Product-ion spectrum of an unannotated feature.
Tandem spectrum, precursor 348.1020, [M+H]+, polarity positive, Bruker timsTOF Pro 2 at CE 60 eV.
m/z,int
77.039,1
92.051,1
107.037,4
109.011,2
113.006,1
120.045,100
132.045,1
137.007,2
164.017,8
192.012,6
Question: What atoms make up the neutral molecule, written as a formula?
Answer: C16H17N3O4S
Question: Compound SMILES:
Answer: Cc1ccc(-c2nc(C(=O)N3CCC4NC(=O)OCC4C3)cs2)o1
